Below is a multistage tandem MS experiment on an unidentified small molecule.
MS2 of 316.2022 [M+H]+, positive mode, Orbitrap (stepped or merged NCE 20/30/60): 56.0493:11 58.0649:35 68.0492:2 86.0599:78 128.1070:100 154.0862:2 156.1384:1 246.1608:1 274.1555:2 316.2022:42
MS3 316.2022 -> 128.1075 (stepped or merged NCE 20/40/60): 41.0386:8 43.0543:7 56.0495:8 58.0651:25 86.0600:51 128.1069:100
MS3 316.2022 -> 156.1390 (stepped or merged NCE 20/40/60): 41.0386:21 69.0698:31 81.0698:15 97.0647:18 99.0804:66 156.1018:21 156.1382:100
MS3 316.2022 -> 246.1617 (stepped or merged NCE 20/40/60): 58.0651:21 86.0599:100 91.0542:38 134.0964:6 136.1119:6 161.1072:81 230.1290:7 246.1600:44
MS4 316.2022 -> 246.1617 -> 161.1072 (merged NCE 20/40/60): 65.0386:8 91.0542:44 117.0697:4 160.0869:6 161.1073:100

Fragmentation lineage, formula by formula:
C18H26N3O2+ -(C11H12N2O)-> C7H14NO+
Formula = C18H25N3O2
Smiles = CC(C)c1ccc(-c2noc(C3CN(C(C)C)CCO3)n2)cc1
